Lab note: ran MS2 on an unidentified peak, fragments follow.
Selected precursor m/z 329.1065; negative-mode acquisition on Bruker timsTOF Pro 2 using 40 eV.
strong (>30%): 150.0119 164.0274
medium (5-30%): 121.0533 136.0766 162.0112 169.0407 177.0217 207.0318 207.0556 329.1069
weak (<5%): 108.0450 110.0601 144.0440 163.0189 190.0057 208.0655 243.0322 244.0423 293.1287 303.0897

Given [M-H]-, one obtains M = 329.1065 + 1.0073 = 330.1138 Da.
Mass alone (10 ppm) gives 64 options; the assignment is C18H19ClN2O2, error +0.8 ppm, RDBE 10.
MS2 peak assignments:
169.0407 C10H5N2O-, loss of C8H13ClO
164.0274 C9H7ClN-, loss of C9H11NO2
162.0112 C9H5ClN-, loss of C9H13NO2
150.0119 C8H5ClN-, loss of C10H13NO2
136.0766 C8H10NO-, loss of C10H8ClNO
The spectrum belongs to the C18H19ClN2O2 compound C#CC(NC(=O)Cc1c[nH]c2cccc(Cl)c12)C1CCOCC1.
This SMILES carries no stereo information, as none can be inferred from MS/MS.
